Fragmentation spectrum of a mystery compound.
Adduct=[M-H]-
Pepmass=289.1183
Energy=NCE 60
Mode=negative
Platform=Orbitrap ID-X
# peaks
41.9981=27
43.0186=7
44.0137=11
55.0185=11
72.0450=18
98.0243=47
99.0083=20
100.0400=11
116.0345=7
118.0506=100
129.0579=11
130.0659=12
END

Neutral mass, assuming [M-H]-: 289.1183 + 1.0073 = 290.1256 Da.
Candidates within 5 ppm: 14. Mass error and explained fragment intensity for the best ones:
C9H19N6O3P -0.2 ppm, 100%
C10H18F4N2O3 +0.8 ppm, 68%
C8H15FN8O3 +1.6 ppm, 100%
C15H18N2O4 -3.7 ppm, 100%
Tied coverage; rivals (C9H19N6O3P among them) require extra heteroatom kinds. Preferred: C15H18N2O4, -3.7 ppm, RDBE 8.
Explained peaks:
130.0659 C9H8N-, loss of C6H9NO4
118.0506 C4H8NO3-, loss of C11H9NO
99.0083 C4H3O3-, loss of C11H14N2O
98.0243 C4H4NO2-, loss of C11H13NO2
72.0450 C3H6NO-, loss of C12H11NO3
55.0185 C3H3O-, loss of C12H14N2O3
41.9981 CNO-, loss of C14H17NO3; cyanate
Solution: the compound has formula C15H18N2O4 and SMILES Cc1cc2ccccc2n1CC(=O)NC(CCO)C(=O)O.
Exact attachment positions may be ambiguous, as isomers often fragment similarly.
